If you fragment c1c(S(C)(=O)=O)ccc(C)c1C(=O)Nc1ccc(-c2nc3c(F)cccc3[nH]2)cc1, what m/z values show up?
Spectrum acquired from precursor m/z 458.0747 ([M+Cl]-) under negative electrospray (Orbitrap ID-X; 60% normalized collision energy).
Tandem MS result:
strong (>30%): 78.985 [CH3O2S-] 252.058
medium (5-30%): 63.962 [O2S-] 169.033 [C8H9O2S-] 209.052 [C13H6FN2-] 225.071 226.078 [C13H9FN3-] 300.107 343.113 [C21H14FN3O-]
weak (<5%): 154.009 332.098 379.092
